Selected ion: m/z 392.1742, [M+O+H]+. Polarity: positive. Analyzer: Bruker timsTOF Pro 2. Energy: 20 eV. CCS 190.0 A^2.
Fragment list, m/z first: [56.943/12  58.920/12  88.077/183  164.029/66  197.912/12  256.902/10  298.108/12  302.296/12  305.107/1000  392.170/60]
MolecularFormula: C20H26ClN3O2. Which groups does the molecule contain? amide, tertiary amine, benzene ring, indole, pyrrolidine, aryl chloride. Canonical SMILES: O=C(Cc1c[nH]c2cc(Cl)ccc12)NCC1(N2CCCC2)CCOCC1. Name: 2-(6-chloro-1H-indol-3-yl)-N-{[4-(pyrrolidin-1-yl)oxan-4-yl]methyl}acetamide.
